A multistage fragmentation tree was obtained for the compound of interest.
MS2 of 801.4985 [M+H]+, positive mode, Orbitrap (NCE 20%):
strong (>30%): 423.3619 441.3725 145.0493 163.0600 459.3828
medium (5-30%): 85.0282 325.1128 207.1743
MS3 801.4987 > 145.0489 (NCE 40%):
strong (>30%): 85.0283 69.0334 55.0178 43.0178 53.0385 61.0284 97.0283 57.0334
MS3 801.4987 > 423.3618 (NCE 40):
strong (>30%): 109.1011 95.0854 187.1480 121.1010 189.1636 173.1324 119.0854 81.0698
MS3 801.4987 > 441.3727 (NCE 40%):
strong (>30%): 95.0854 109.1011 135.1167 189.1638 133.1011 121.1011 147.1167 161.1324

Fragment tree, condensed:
C42H73O14+ -(C36H64O10)-> C6H9O4+
C42H73O14+ -(C12H26O13)-> C30H47O+
C42H73O14+ -(C12H24O12)-> C30H49O2+
formula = C42H72O14
smiles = CC(CCC(OC1OC(CO)C(O)C(O)C1OC1OC(CO)C(O)C(O)C1O)C(C)(C)O)C1CCC2(C)C3CC=C4C(CCC(O)C4(C)C)C3(C)C(O)CC12C
name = Mogroside II-A
